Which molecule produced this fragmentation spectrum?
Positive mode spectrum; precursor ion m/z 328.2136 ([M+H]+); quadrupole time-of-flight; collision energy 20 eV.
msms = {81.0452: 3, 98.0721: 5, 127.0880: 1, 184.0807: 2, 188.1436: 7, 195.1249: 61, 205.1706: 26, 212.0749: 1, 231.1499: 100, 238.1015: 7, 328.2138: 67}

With [M+H]+ as the ion type, we get M = 328.2136 - 1.0073 = 327.2063.
We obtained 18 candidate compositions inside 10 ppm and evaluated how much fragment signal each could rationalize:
C18H25N5O +1.3 ppm, 95%
C16H30N3O2P -3.8 ppm, 51%
C13H25F4N5 +5.2 ppm, 79%
C11H30N5O4P +8.5 ppm, 63%
C15H29N5OS -9.0 ppm, 52%
Looks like C18H25N5O is the answer: fragments fit, +1.3 ppm, RDBE 9.
Proposed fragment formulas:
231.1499 C14H19N2O+, loss of C4H7N3
205.1706 C13H21N2+, loss of C5H5N3O
195.1249 C9H15N4O+, loss of C9H11N
188.1436 C13H18N+, loss of C5H8N4O
98.0721 C4H8N3+, loss of C14H18N2O
Likely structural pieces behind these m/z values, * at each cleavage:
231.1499 *C(=O)NCC(CC)N1CCc2ccccc2C1
205.1706 *NCC(CC)N1CCc2ccccc2C1
195.1249 *C(CC)CNC(=O)NCc1cc[nH]n1
188.1436 *CC(CC)N1CCc2ccccc2C1
Pretty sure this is CCC(CNC(=O)NCc1cc[nH]n1)N1CCc2ccccc2C1 - formula checks out as C18H25N5O.
This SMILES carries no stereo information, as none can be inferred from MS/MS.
